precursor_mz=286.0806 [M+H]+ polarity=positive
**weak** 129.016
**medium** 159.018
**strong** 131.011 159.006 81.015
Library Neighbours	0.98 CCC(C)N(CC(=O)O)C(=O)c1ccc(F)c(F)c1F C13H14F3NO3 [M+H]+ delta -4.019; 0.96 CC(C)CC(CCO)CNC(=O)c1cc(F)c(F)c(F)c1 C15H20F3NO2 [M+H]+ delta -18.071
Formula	C12H10F3N3O2
Fragments	159.006 C7H2F3O+, 131.011 C6H2F3+
Groups	amide; benzene ring; aryl fluoride
Smiles	Cc1nc(C(C)NC(=O)c2c(F)ccc(F)c2F)no1
Name	2,3,6-trifluoro-N-[1-(5-methyl-1,2,4-oxadiazol-3-yl)ethyl]benzamide
Instrument	Bruker timsTOF Pro 2
Collision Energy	60 eV
Ccs	156.1
